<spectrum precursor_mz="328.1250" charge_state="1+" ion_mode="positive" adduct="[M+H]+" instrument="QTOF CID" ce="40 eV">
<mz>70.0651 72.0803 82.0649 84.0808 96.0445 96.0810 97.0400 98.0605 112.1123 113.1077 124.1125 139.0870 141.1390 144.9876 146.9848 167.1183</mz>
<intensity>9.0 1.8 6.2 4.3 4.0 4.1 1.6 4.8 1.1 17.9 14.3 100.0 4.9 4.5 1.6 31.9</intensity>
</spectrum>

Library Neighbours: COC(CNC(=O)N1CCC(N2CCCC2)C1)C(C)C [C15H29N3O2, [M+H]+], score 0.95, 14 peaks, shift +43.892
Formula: C15H22ClN3OS
Fragments: 167.1183 C9H15N2O+, 139.0870 C7H11N2O+, 124.1125 C8H14N+, 113.1077 C6H13N2+, 70.0651 C4H8N+
Diagnostic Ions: 70.0651 = pyrrolinium (proline/pyrrolidine immonium)
Smiles: O=C(NCCc1ccc(Cl)s1)N1CCC(N2CCCC2)C1
